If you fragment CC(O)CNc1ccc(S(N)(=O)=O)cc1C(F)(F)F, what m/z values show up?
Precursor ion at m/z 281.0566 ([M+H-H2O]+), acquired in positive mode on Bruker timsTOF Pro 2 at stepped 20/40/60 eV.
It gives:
small (0-5%): 169.0575
medium (5-30%): 95.0304; 115.0360; 125.0220; 126.0284; 149.0509; 181.0660; 181.0710; 206.0118 [C7H5F3N2S+]; 233.0192 [C8H7F2N2O2S+]
large (30-100%): 261.0513 [C10H11F2N2O2S+]; 281.0575 [C10H12F3N2O2S+]
